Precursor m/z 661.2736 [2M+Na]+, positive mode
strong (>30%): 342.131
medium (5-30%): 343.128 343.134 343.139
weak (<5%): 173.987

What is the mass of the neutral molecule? 319.1420
Formula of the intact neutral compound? C17H21NO5
Instrument: Bruker timsTOF Pro 2
Collision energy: 40 eV
Collision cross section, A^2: 264.0
